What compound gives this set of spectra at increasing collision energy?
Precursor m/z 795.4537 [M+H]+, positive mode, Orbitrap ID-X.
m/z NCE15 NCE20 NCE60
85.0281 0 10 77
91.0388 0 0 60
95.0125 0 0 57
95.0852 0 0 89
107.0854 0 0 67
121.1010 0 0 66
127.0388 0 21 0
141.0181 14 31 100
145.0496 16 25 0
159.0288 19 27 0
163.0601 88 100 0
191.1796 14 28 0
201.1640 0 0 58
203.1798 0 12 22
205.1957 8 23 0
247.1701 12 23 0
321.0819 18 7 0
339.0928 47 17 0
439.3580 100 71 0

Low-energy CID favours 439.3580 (C30H47O2+), whereas high-energy CID favours 141.0181 (C6H5O4+).
Q: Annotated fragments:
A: 439.3580 C30H47O2+, 339.0928 C12H19O11+, 321.0819 C12H17O10+, 247.1701 C16H23O2+, 205.1957 C15H25+, 203.1798 C15H23+, 201.1640 C15H21+, 191.1796 C14H23+
Q: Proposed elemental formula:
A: C42H66O14
Q: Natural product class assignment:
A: Terpenoids; Triterpenoids
Q: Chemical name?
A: Calenduloside G
Q: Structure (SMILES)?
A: C(=O)(O)C12CCC(C)(C)CC1C1=CCC3C4(C)CCC(OC5OC(C(=O)O)C(O)C(OC6OC(CO)C(O)C(O)C6O)C5O)C(C)(C)C4CCC3(C)C1(C)CC2
